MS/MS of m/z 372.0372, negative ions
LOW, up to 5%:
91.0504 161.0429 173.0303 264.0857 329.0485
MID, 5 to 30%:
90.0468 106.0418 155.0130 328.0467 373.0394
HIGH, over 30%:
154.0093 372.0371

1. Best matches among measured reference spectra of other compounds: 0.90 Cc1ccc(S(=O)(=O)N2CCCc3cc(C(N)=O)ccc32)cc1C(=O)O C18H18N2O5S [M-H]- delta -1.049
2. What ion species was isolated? [M-H]-
3. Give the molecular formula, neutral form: C18H15NO4S2
4. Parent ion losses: CO2 (carbon dioxide) to 328.0467
5. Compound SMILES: Cc1ccc(S(=O)(=O)Cc2csc(-c3cccc(C(=O)O)c3)n2)cc1
6. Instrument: Bruker timsTOF Pro 2
7. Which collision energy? stepped 20/40/60 eV
8. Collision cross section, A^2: 190.4
